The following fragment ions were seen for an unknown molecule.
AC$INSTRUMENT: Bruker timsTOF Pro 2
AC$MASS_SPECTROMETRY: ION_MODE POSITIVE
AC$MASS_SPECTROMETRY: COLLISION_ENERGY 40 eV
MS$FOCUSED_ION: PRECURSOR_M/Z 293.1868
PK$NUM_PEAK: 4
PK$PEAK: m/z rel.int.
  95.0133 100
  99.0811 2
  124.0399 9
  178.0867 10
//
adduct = [M+H]+
formula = C16H24N2O3
smiles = CC(NC1CCN(C(=O)c2ccco2)CC1)C1CCCO1
